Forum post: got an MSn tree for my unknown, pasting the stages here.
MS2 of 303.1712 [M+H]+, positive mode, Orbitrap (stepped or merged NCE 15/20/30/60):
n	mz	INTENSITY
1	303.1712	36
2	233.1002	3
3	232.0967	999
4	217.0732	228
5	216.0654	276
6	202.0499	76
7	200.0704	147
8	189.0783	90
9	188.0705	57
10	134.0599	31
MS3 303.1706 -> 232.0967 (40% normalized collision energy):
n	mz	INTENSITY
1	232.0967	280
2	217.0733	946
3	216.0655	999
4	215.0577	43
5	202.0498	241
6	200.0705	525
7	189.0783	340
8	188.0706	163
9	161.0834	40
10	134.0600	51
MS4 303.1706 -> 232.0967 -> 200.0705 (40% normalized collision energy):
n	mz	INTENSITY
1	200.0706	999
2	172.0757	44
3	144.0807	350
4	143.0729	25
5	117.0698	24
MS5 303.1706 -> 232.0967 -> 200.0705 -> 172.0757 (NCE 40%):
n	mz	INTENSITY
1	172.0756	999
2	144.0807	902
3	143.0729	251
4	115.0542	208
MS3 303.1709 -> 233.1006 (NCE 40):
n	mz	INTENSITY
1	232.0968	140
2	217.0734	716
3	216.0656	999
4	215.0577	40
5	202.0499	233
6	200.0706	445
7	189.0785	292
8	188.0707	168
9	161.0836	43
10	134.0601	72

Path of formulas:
C17H23N2O3+ -(C4H9N)-> C13H14NO3+ -(CH4O)-> C12H10NO2+ -(CO)-> C11H10NO+
Formula	C17H22N2O3
Smiles	COc1ccc(OC)c2c(=O)c(CN3CCCC3)c(C)[nH]c12
Name	5,8-dimethoxy-2-methyl-3-(1-pyrrolidinylmethyl)-4-quinolinol
